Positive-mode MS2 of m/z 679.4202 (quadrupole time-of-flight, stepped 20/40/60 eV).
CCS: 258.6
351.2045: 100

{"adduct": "[2M+Na]+", "formula": "C20H28N2O2", "fragments": "351.2045 C20H28N2NaO2+"}
